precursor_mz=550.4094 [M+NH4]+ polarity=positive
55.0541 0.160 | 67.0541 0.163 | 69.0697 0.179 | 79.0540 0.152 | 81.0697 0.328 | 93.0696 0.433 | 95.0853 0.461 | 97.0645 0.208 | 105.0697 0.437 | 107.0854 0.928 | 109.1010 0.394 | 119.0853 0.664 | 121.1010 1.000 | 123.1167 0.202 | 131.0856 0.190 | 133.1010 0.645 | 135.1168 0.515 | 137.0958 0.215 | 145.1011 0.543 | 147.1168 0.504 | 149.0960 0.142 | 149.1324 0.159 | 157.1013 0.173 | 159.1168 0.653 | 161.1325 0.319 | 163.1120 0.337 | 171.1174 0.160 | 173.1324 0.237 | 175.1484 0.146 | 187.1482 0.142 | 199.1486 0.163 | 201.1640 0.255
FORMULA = C32H52O6
CLASS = Prenol lipids / Triterpenoids
NAME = alisol A 24-acetate
SMILES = CC(=O)OC(C(O)CC(C)C1=C2CC(O)C3C4(C)CCC(=O)C(C)(C)C4CCC3(C)C2(C)CC1)C(C)(C)O
REPORTED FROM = Phellodendron amurense, Alisma plantago-aquatica
INSTRUMENT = Orbitrap ID-X
COLLISION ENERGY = NCE 60%
